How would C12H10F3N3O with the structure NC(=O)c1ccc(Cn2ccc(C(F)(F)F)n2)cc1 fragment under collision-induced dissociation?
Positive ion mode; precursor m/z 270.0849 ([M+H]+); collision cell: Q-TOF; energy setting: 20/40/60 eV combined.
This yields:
- STRONG (30-100%): 134.061, 106.065
- MEDIUM (5-30%): 253.057, 250.079, 91.054, 89.039, 77.039
- WEAK (0-5%): 270.085, 187.067, 155.060, 79.054
CCS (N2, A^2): 161.0
